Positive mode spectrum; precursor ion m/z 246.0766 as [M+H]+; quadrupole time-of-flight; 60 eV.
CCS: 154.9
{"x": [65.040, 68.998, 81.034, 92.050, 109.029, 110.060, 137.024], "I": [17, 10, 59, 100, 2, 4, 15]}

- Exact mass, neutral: 245.0688
- Formula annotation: C13H11NO4
- Note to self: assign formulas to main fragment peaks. 137.024 C7H5O3+; 110.060 C6H8NO+; 92.050 C6H6N+; 81.034 C5H5O+; 65.040 C5H5+
- Loss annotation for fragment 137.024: C6H7NO
- Functional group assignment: ester; phenol; benzene ring; pyridine
- Structure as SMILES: O=C(OCc1ccccn1)c1ccc(O)cc1O
